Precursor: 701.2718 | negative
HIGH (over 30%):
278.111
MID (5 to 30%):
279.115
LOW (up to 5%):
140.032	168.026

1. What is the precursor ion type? [2M-H]-
2. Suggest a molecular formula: C17H19F2N3O3
3. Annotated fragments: 278.111 C14H14F2N3O-, 168.026 C8H4F2NO-, 140.032 C7H4F2N-
4. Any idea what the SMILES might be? Cc1nn(C)c(C)c1C(=O)N(CCC(=O)O)Cc1ccc(F)c(F)c1
5. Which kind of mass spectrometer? Bruker timsTOF Pro 2
6. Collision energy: 60 eV
7. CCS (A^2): 267.5
